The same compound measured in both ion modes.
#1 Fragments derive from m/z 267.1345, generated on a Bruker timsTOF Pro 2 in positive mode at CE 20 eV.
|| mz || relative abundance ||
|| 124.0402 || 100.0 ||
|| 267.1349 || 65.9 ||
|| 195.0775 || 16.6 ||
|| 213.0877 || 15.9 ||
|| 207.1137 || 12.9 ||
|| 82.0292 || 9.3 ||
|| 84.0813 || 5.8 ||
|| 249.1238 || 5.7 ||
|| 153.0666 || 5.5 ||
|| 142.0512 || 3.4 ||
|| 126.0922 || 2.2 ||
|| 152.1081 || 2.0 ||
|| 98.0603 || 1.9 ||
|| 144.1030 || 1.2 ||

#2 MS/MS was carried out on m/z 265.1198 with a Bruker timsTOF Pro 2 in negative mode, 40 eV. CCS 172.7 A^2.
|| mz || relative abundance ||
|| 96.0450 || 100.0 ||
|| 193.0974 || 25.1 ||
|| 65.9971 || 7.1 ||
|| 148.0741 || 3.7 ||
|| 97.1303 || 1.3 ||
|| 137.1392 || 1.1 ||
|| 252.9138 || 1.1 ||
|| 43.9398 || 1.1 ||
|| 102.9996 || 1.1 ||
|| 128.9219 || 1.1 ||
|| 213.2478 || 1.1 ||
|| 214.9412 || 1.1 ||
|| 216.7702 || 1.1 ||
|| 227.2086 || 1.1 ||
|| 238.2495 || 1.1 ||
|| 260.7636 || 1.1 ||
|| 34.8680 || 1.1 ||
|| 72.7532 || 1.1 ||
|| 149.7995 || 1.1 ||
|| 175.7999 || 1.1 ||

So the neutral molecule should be 266.1272 from 267.1345 as [M+H]+; 266.1271 from 265.1198 as [M-H]-.
1. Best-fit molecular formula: C13H18N2O4
2. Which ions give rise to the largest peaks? from the [M-H]- precursor, 193.0974 C10H13N2O2-, 96.0450 C5H6NO-, 65.9971 C3NO-
3. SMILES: Cc1noc(C)c1C(=O)N(CCC(=O)O)CC1CC1
